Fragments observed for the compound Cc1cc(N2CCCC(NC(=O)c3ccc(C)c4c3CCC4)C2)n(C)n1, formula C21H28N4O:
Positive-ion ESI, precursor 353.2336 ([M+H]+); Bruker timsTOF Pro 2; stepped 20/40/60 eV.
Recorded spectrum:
above 30% of base peak at m/z 159.0813 [C11H11O+],353.2347 [C21H29N4O+].
5-30% at m/z 91.0548 [C7H7+],116.0624 [C9H8+],131.0858 [C10H11+],178.1344 [C10H16N3+].
below 5% at m/z 115.0547 [C9H7+],124.0875 [C6H10N3+],129.0704 [C10H9+].
